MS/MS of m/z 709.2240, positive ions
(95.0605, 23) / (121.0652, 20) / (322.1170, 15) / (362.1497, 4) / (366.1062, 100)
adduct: [2M+Na]+
formula: C17H17N3O5
smiles: COc1ccc(OC)c(-c2cc(C(=O)OCc3cnn(C)c3)no2)c1
instrument: Bruker timsTOF Pro 2
collision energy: 20/40/60 eV combined
ccs: 273.1
